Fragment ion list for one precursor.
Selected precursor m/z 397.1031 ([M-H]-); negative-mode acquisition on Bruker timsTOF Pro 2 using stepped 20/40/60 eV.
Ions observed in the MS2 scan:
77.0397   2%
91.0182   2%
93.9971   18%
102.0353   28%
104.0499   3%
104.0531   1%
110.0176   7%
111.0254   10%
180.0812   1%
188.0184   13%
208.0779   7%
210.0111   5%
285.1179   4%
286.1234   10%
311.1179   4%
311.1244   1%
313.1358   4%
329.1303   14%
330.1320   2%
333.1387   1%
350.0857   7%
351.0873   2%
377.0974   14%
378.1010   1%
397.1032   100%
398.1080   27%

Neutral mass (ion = [M-H]-): 397.1031 + 1.0073 = 398.1104 Da.
My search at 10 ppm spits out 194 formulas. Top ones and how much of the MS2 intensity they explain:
C13H21ClF2N6O2S +0.1 ppm, 84%
C21H19FN2O3S +0.8 ppm, 84%
C14H25ClFN4O2PS -1.2 ppm, 86%
C11H17F3N8O3S +1.8 ppm, 84%
C18H20F2N2O4S -2.0 ppm, 84%
Tie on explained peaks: C21H19FN2O3S vs C14H25ClFN4O2PS. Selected C21H19FN2O3S at +0.8 ppm, RDBE 13.
Fragment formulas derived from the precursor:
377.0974 C21H17N2O3S-, loss of hydrogen fluoride (FH)
350.0857 C20H16NO3S-, loss of CH2FN
286.1234 C20H16NO-, loss of CH2FNO2S
210.0111 C8H6N2O3S-, loss of C13H12F
188.0184 C7H7FNO2S-, loss of C14H11NO
102.0353 C7H4N-, loss of C14H14FNO3S
93.9971 CH4NO2S-, loss of C20H14FNO
The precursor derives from N-(diphenylmethyl)-4-fluoro-3-(methylsulfamoyl)benzamide (C21H19FN2O3S), SMILES CNS(=O)(=O)c1cc(C(=O)NC(c2ccccc2)c2ccccc2)ccc1F.
